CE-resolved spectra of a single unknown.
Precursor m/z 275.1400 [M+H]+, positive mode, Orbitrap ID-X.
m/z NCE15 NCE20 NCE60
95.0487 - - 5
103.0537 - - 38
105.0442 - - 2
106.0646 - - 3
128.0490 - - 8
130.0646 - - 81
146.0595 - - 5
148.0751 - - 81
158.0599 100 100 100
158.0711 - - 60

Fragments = 158.0599 C10H8NO+; 130.0646 C9H8N+
Formula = C15H18N2O3
Smiles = CC(C)C(NC(=O)c1ccc2c(ccn2C)c1)C(=O)O
